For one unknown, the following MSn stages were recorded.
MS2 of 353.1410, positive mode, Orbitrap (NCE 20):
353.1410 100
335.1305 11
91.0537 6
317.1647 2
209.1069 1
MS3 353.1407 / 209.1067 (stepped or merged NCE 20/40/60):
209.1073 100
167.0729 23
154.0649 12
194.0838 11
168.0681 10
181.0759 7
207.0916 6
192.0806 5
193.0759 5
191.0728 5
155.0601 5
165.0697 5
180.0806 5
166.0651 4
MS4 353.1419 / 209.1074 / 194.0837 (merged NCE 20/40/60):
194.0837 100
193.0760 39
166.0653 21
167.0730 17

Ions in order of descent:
C21H22ClN2O+, minus C7H9ClO gives C14H13N2+, minus CH3 gives C13H10N2+
1. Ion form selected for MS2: [M+H]+
2. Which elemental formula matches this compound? C21H21ClN2O
3. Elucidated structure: OC1(c2cc3ccccc3nc2Cl)CCN(Cc2ccccc2)CC1
